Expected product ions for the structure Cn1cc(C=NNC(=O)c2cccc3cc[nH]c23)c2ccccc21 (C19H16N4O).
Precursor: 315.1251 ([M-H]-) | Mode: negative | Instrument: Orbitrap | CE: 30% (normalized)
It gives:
m/z 41.998:6 115.043:15 141.046:18 145.077:22 159.057:100 172.088:14 297.116:5 315.127:21
